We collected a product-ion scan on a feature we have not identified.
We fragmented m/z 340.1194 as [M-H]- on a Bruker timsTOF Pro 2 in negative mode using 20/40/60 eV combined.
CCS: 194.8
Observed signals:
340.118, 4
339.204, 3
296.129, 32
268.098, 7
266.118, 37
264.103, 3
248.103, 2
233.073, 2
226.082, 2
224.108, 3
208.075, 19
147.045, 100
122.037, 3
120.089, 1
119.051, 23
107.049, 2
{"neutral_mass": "341.1263", "formula": "C19H19NO5", "rdbe": "11", "smiles": "C1OCCN(Cc2c(C(=O)O)oc3ccccc23)C1c1ccc(C)o1"}
